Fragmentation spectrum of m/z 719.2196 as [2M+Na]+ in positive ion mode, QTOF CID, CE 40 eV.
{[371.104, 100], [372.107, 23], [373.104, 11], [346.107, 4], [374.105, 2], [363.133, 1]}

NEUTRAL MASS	348.1144
FORMULA	C17H20N2O4S
